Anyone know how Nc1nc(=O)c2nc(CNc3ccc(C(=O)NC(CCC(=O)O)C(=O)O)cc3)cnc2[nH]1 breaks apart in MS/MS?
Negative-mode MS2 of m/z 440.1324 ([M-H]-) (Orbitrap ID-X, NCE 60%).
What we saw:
92.0500 21 C6H6N-
119.0360 10 C5H3N4-
128.0347 9 C5H6NO3-
132.0436 100 C6H4N4-
135.0559 13 C7H7N2O-
136.0399 11
175.0494 82 C7H5N5O-
177.1028 12 C10H13N2O-
